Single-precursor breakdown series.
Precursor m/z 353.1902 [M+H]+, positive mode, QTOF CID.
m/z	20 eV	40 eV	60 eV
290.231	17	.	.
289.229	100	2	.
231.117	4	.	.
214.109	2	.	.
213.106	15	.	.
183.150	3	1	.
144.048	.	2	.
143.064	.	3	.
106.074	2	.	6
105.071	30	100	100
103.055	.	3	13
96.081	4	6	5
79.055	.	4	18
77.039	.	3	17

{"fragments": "213.106 C10H17N2OS+, 105.071 C8H9+, 103.055 C8H7+, 79.055 C6H7+, 77.039 C6H5+", "formula": "C18H28N2O3S", "smiles": "Cc1cccc(CS(=O)(=O)N2CCCC(CNC(=O)C(C)C)C2)c1"}
